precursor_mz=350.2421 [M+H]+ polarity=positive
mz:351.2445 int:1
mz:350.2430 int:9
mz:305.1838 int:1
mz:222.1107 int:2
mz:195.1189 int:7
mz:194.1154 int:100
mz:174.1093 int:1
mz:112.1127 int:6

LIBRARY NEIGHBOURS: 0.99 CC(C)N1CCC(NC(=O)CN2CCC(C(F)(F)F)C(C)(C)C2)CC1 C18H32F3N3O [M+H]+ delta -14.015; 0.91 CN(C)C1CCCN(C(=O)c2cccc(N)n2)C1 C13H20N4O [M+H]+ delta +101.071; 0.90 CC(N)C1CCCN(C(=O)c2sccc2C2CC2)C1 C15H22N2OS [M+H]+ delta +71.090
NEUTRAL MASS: 349.2341
CANDIDATE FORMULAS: C12H28FN9O2 (-0.5 ppm), C17H30F3N3O (+2.1 ppm), C17H36ClN3S (+8.5 ppm), C17H36NO4P (-9.7 ppm); 16 CHNOPSFCl formulas within 10 ppm
FORMULA: C17H30F3N3O
FRAGMENTS: 194.1154 C9H15F3N+, 112.1127 C7H14N+
SMILES: C(F)(F)(F)C1CCN(CC(=O)NC2CCN(CC)CC2)CC1(C)C
INSTRUMENT: Bruker timsTOF Pro 2
COLLISION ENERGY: 40 eV
CCS: 182.9
